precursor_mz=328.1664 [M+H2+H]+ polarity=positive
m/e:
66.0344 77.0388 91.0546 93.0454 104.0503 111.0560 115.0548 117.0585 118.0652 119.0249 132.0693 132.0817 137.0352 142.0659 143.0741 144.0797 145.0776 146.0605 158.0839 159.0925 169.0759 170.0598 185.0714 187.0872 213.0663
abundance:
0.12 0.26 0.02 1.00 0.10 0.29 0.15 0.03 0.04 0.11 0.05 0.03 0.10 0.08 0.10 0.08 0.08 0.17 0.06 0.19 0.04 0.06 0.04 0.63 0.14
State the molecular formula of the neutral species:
C18H19N3O3
Which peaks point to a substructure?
77.0388 = phenyl
Report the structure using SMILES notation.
CC(=O)N1CCCN(C(=O)c2ccc(=O)n(C)c2)c2ccccc21
Instrument:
Bruker timsTOF Pro 2
Collision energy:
60 eV
CCS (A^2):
187.9
